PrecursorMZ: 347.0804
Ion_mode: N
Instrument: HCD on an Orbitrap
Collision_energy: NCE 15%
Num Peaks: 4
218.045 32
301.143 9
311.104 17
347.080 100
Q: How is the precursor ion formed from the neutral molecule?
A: [M+Cl]-
Q: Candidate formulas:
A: C17H16N2O4 (0.0 ppm), C14H20ClF3O2 (+1.9 ppm), C18H12N6 (-4.3 ppm); 25 CHNOPSFCl formulas within 5 ppm
Q: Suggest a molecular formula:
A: C17H16N2O4
Q: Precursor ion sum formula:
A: C17H16ClN2O4-
Q: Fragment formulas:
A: 311.104 C17H15N2O4-, 218.045 C11H8NO4-
Q: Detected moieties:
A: alcohol, urea, benzene ring, furan
Q: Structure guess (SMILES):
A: O=C(NCC(O)c1ccc(-c2ccco2)o1)Nc1ccccc1
